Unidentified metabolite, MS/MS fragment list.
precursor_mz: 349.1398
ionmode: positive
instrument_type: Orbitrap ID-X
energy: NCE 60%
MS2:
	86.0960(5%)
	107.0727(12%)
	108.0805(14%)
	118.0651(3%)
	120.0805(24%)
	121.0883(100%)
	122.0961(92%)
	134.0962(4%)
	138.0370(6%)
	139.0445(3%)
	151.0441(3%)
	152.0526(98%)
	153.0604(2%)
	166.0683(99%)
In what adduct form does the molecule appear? [M+H]+
Exact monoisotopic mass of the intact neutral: 348.1330
What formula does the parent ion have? C18H25N2OS2+
Peak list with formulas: 166.0683 C9H12NS+, 152.0526 C8H10NS+, 122.0961 C8H12N+, 121.0883 C8H11N+, 120.0805 C8H10N+
Which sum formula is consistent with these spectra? C18H24N2OS2
What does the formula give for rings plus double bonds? 8
Annotated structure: CN(C)c1ccc(SCOCSc2ccc(N(C)C)cc2)cc1
